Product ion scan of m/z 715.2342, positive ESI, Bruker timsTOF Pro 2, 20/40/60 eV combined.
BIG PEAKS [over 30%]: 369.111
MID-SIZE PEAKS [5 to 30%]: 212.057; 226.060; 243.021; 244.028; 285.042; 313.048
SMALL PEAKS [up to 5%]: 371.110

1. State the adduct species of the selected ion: [2M+Na]+
2. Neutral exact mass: 346.1212
3. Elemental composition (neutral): C15H18N6O2S
4. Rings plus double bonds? 10
5. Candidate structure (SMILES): COC(=O)c1cccn2cc(CSc3nnnn3C(C)(C)C)nc12
